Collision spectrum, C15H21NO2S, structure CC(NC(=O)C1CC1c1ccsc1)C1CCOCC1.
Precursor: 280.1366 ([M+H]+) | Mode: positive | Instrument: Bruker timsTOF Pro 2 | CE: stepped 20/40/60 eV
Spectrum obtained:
(77.0385,10)
(79.0540,13)
(89.0386,8)
(107.0494,10)
(113.0962,6)
(123.0267,41)
(130.1233,17)
(133.0111,25)
(150.0137,6)
(151.0218,100)
(168.0482,6)
(280.1367,19)
Collision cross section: 167.7
